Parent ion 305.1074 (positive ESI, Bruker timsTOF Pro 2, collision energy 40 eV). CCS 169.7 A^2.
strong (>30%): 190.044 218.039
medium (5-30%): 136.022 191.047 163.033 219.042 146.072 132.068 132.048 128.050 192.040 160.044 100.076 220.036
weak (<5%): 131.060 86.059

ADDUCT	[M+H]+
FORMULA	C14H16N4O2S
SMILES	C1COCCN1C(=O)CSc1ncn(-c2ccccc2)n1
